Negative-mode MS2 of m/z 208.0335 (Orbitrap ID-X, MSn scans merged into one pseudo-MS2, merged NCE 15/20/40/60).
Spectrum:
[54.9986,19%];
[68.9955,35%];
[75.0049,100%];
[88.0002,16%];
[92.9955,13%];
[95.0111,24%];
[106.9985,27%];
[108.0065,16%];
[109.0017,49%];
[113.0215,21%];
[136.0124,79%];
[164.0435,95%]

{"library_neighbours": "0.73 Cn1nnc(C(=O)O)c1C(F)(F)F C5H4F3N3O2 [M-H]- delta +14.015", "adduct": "[M-H]-", "formula": "C6H6F3N3O2", "fragments": "164.0435 C5H5F3N3-, 136.0124 C3HF3N3-, 68.9955 CF3-", "neutral_losses": "CO2 (carbon dioxide) to 164.0435", "smiles": "CCn1nnc(C(=O)O)c1C(F)(F)F"}
